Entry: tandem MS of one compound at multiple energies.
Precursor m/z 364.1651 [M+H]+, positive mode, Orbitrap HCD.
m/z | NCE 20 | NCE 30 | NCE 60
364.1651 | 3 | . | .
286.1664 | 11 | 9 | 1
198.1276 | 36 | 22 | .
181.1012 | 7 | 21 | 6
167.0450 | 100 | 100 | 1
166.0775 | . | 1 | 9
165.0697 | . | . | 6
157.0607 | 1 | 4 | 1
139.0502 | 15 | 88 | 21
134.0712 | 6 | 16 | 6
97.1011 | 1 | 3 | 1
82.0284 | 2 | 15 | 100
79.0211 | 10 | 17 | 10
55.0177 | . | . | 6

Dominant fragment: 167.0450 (C7H7N2O3+) at low energy, 82.0284 (C4H4NO+) at high energy.
Assigned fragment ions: 198.1276 C14H16N+; 181.1012 C14H13+; 167.0450 C7H7N2O3+; 139.0502 C6H7N2O2+; 82.0284 C4H4NO+
State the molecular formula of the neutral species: C21H21N3O3
Which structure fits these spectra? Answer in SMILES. Cn1c(=O)ccn(CC(=O)N2CCCC2c2cccc3ccccc23)c1=O
